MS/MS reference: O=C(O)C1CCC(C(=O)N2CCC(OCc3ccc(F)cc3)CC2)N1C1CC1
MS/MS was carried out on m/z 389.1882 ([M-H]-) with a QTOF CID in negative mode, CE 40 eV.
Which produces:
389.1885 100 C21H26FN2O4-
361.1585 15 C19H22FN2O4-
263.1393 8 C14H19N2O3-
235.1097 4
152.0716 33 C8H10NO2-
136.0762 16 C8H10NO-
125.0401 16
124.0399 7 C6H6NO2-
112.0393 15 C5H6NO2-
108.0454 14 C6H6NO-
95.0307 36 C6H4F-
82.0668 15 C5H8N-
